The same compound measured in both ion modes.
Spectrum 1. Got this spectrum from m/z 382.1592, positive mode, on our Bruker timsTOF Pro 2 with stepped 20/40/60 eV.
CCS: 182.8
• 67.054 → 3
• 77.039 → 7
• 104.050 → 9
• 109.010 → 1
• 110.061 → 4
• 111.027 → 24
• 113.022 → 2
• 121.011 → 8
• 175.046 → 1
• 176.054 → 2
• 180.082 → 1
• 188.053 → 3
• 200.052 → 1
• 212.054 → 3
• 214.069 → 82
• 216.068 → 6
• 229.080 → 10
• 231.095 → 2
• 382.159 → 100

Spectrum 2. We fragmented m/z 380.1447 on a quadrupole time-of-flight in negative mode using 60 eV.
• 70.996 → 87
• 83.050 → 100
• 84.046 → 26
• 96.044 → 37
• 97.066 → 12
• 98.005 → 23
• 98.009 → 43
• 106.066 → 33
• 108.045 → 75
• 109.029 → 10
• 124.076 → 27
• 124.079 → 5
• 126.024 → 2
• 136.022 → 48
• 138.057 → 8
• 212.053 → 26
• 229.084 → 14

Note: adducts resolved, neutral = 381.1519 from 382.1592 as [M+H]+; 381.1520 from 380.1447 as [M-H]-.
{"formula": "C21H23N3O2S", "fragments": "from the [M+H]+ precursor, 229.080 C13H13N2S+, 214.069 C13H12NS+, 121.011 C7H5S+, 104.050 C7H6N+, 77.039 C6H5+", "smiles": "Cc1noc(C)c1CCC(=O)NC1CCCc2nc(-c3ccccc3)sc21"}
